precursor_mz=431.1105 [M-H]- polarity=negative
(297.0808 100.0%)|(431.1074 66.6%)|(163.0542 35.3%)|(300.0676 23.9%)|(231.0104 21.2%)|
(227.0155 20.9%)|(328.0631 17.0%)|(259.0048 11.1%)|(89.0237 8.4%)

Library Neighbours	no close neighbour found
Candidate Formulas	C21H24N2O4S2 (+0.1 ppm), C14H18F6N6OS (+2.5 ppm), C15H27Cl2F5N2S (-3.3 ppm), C14H21FN8O3S2 (+3.6 ppm); 133 CHNOPSFCl formulas within 5 ppm
Formula	C21H24N2O4S2
Precursor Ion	C21H23N2O4S2-
Rdbe	11
Groups	sulfonamide; benzene ring; pyrrolidine
Smiles	O=S(=O)(c1ccc2c(c1)Cc1cc(S(=O)(=O)N3CCCC3)ccc1-2)N1CCCC1
Instrument	Orbitrap ID-X
Collision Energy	NCE 20/45/60 merged
